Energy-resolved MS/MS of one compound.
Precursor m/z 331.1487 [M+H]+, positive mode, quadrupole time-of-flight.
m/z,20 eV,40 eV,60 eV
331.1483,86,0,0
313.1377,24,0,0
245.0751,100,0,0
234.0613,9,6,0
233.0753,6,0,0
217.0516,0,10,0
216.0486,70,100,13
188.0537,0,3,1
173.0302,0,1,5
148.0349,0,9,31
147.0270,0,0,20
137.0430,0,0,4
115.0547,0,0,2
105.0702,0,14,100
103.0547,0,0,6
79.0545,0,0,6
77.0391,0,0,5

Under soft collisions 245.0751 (C13H13N2OS+) leads; under hard collisions 105.0702 (C8H9+) leads.
Q: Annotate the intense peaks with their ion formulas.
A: 313.1377 C18H21N2OS+; 245.0751 C13H13N2OS+; 216.0486 C12H10NOS+; 105.0702 C8H9+
Q: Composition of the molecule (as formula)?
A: C18H22N2O2S
Q: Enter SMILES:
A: Cc1ccc(Cc2nc(C(=O)N3CC(C(C)(C)O)C3)cs2)cc1
